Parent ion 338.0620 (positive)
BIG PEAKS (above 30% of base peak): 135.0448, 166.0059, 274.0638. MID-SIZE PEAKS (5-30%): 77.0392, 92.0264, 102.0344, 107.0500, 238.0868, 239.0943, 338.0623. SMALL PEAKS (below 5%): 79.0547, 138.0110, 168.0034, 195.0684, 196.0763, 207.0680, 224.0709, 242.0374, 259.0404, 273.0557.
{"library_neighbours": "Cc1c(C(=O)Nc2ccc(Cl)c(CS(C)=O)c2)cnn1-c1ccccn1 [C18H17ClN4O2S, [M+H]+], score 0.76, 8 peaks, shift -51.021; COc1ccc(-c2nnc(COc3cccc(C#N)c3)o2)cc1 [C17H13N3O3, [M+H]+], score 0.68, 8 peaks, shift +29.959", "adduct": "[M+H]+", "formula": "C16H16ClNO3S", "fragments": "274.0638 C15H13ClNO2+; 166.0059 C8H5ClNO+; 135.0448 C8H7O2+; 107.0500 C7H7O+; 77.0392 C6H5+", "diagnostic_ions": "135.0448 = methylenedioxybenzyl or methoxybenzoyl; 77.0392 = phenyl", "smiles": "COc1ccc(C(=O)Nc2ccc(Cl)c(CS(C)=O)c2)cc1", "instrument": "Bruker timsTOF Pro 2", "collision_energy": "stepped 20/40/60 eV", "ccs": "173.1"}
